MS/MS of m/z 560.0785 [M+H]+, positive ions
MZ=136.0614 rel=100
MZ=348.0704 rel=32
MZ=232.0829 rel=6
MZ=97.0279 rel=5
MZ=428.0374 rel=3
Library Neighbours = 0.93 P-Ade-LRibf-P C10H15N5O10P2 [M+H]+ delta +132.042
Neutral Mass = 559.0717
Formula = C15H23N5O14P2
Rdbe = 8
Class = Purine nucleotides / Purine ribonucleotides
Np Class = Carbohydrates; Nucleosides
Smiles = Nc1ncnc2c1ncn2C1OC(COP(=O)(O)OP(=O)(O)OCC(O)C(O)C(O)C=O)C(O)C1O
Name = Adenosine 5'-diphosphoribose
Reported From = Phaseolus vulgaris
Instrument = Orbitrap ID-X
Collision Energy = NCE 20
